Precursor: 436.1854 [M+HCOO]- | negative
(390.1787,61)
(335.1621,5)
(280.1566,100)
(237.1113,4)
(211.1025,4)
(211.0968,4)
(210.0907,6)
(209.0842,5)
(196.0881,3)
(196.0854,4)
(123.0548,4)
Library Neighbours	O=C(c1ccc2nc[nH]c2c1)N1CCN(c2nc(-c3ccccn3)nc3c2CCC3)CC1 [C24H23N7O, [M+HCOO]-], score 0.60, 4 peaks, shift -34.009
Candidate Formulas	C19H21N9O (+0.7 ppm), C23H28ClF2N (-1.6 ppm), C18H34ClN3S2 (-2.7 ppm), C14H31ClFN3O6 (-3.4 ppm), C17H26N7O2P (-3.5 ppm); 75 CHNOPSFCl formulas within 10 ppm
Formula	C19H21N9O
Fragments	390.1787 C19H20N9O-, 280.1566 C16H18N5-, 209.0842 C12H9N4-, 123.0548 C6H7N2O-
Smiles	O=C(Cn1cnnn1)N1CCN(c2nc(-c3cccnc3)nc3c2CCC3)CC1
Instrument	Bruker timsTOF Pro 2
Collision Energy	20/40/60 eV combined
Ccs	210.0
